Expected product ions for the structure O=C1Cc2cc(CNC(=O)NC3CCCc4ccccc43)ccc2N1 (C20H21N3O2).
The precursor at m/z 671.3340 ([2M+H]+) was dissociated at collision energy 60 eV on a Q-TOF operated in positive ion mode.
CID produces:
mz,intensity,formula
206.0933,4,C10H12N3O2+
146.0608,100,C9H8NO+
134.0611,26,C8H8NO+
131.0861,97,C10H11+
118.0653,4,C8H8N+
91.0553,3,C7H7+
Ion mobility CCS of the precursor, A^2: 260.9
